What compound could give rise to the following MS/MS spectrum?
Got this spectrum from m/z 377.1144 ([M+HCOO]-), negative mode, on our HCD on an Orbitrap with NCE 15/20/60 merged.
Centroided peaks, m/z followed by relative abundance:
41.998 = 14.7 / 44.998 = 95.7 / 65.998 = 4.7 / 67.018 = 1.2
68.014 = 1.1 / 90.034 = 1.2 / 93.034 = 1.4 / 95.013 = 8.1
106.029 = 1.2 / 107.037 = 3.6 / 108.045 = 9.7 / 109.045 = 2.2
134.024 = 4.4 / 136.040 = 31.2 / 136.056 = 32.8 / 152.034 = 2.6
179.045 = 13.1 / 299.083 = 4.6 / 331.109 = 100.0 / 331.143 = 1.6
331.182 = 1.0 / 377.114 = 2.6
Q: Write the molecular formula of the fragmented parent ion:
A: C18H18FN2O6-
Q: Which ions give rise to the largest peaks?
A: 331.109 C17H16FN2O4-, 299.083 C16H12FN2O3-, 179.045 C8H7N2O3-, 136.056 C8H7FN-, 136.040 C7H6NO2-, 108.045 C6H6NO-, 44.998 CHO2-, 41.998 CNO-
Q: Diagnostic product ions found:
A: 41.998 = cyanate
Q: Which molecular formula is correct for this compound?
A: C17H17FN2O4
Q: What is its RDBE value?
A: 10
Q: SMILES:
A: COC(CNC(=O)Nc1ccc2c(c1)OCO2)c1cccc(F)c1
